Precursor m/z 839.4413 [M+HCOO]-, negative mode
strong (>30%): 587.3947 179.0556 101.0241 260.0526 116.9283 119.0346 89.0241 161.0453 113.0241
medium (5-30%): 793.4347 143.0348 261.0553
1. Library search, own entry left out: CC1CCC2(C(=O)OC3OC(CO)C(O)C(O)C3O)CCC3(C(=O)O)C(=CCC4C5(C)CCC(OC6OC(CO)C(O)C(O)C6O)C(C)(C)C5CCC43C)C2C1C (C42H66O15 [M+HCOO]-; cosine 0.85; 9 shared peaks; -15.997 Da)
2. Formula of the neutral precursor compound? C42H66O14
3. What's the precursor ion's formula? C43H67O16-
4. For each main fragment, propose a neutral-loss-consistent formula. 793.4347 C42H65O14-, 587.3947 C35H55O7-, 179.0556 C6H11O6-, 161.0453 C6H9O5-, 119.0346 C4H7O4-, 113.0241 C5H5O3-, 101.0241 C4H5O3-, 89.0241 C3H5O3-
5. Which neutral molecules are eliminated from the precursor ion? CH2O2 (formic acid from the adduct) to 793.4347
6. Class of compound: Prenol lipids / Terpene glycosides
7. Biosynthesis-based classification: Terpenoids > Triterpenoids > Ursane and Taraxastane triterpenoids
8. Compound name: Quinovic acid 3-O-(6-deoxy-beta-D-glucopyranoside) 28-O-beta-D-glucopyranosyl ester
9. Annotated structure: CC1CCC2(C(=O)OC3OC(CO)C(O)C(O)C3O)CCC3(C(=O)O)C(=CCC4C5(C)CCC(OC6OC(C)C(O)C(O)C6O)C(C)(C)C5CCC43C)C2C1C
10. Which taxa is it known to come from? Uncaria tomentosa, Tetraena coccinea, Sinoadina racemosa, Tetraena alba
11. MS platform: Orbitrap ID-X
12. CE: NCE 15
